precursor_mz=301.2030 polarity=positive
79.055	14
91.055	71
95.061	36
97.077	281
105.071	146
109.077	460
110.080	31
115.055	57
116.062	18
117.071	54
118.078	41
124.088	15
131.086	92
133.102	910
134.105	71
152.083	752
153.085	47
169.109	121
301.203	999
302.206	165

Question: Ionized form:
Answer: [M+H]+
Question: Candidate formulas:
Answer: C14H25FN4O2 (-1.4 ppm), C17H24N4O (+2.4 ppm), C17H32S2 (+3.9 ppm), C16H28O5 (+6.8 ppm); 11 CHNOPSFCl formulas within 10 ppm
Question: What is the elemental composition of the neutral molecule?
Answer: C17H24N4O
Question: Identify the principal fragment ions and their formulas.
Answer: 152.083 C7H10N3O+, 133.102 C10H13+, 109.077 C6H9N2+
Question: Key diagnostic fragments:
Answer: 91.055 = benzyl/tropylium
Question: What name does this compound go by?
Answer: 3-[(1,3-dimethyl-1H-pyrazol-5-yl)methyl]-1-[1-(2,3-dimethylphenyl)ethyl]urea
Question: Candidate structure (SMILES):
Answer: Cc1cc(CNC(=O)NC(C)c2cccc(C)c2C)n(C)n1
Question: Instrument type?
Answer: Bruker timsTOF Pro 2
Question: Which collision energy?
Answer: 20/40/60 eV combined
Question: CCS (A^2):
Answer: 174.9
